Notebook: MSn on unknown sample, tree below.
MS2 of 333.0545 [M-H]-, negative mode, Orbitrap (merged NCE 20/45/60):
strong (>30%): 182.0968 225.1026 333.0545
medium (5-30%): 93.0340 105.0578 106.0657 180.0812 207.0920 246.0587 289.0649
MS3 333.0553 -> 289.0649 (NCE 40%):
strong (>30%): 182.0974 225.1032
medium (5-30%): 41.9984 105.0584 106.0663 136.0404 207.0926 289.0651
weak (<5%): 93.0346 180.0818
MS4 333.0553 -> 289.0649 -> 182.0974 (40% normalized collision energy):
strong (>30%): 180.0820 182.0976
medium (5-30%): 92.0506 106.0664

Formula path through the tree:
C15H13N2O5S- -(CO2)-> C14H13N2O3S-
1. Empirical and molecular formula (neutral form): C15H14N2O5S
2. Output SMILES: Cc1cc(NS(=O)(=O)c2ccc(C(N)=O)cc2)ccc1C(=O)O
